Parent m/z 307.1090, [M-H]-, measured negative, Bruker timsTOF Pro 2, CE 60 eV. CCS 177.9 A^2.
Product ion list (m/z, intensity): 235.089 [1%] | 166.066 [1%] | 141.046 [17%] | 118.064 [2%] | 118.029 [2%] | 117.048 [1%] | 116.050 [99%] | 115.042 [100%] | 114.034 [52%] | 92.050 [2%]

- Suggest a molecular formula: C18H16N2O3
- Molecule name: 3-[4-(1H-indole-7-amido)phenyl]propanoic acid
- Elucidated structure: O=C(O)CCc1ccc(NC(=O)c2cccc3cc[nH]c23)cc1
